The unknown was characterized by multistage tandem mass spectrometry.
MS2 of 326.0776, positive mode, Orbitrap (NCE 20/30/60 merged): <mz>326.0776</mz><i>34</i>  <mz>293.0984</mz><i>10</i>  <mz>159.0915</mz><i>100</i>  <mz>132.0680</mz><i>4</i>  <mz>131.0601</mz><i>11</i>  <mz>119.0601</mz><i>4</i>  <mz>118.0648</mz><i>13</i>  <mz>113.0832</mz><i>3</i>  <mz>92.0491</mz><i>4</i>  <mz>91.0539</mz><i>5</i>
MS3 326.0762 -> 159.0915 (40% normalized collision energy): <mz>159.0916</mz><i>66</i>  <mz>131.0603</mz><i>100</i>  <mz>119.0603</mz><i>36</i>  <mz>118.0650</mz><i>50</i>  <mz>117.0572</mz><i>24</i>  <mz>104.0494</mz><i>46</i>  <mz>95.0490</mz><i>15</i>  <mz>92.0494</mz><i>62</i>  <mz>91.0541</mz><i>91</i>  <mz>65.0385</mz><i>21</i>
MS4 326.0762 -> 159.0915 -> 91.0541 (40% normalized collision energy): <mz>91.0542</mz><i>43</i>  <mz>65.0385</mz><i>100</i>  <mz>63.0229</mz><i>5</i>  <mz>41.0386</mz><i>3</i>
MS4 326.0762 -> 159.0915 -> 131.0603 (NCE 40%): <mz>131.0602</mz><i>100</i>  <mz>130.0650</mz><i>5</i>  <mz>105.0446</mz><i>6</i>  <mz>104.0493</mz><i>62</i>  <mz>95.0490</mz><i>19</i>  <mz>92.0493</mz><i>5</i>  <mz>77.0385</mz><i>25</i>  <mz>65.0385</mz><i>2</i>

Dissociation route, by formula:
C17H16N3S2+ -(C7H5NS2)-> C10H11N2+ -(C2H4)-> C8H7N2+
ADDUCT	[M+H]+
FORMULA	C17H15N3S2
SMILES	CCn1c(CSc2nc3ccccc3s2)nc2ccccc21
